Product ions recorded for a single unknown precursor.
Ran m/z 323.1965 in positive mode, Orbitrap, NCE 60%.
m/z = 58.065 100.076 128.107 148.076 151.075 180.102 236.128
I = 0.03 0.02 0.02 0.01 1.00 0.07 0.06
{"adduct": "[M+H]+", "neutral_losses": "C4H9NO (morpholine) to 236.128", "formula": "C17H26N2O4", "groups": "amide, methoxy, tertiary amine, benzene ring, morpholine", "smiles": "COc1ccc(CC(=O)NCCCN2CCOCC2)cc1OC"}
